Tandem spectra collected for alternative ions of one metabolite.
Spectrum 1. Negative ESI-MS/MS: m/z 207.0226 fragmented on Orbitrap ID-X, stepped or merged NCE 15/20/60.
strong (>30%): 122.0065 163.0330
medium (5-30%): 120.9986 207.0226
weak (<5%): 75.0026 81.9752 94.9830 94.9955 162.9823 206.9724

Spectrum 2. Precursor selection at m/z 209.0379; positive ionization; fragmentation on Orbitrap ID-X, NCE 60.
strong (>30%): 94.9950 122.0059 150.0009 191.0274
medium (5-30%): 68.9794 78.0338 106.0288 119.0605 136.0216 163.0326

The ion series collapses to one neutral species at 208.0299 from 207.0226 as [M-H]-, 208.0306 from 209.0379 as [M+H]+.
1. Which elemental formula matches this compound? C9H8N2O2S
2. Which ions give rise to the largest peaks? from the [M+H]+ precursor, 191.0274 C9H7N2OS+; 163.0326 C8H7N2S+; 78.0338 C5H4N+; 68.9794 C3HS+
3. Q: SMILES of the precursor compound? c1[nH]cc(C(=O)O)c1-c1csc(C)n1
